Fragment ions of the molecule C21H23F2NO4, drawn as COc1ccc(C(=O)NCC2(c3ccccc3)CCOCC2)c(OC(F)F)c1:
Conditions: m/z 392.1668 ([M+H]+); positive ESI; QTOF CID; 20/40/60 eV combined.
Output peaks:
mz,intensity,formula
77.0386,4,C6H5+
95.0292,9,
97.0450,3,
110.0163,9,
151.0395,6,C8H7O3+
153.0352,50,C8H6FO2+
198.0565,2,C9H9FNO3+
201.0366,100,C9H7F2O3+
372.1605,5,C21H23FNO4+
392.1673,16,C21H24F2NO4+
CCS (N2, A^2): 188.2
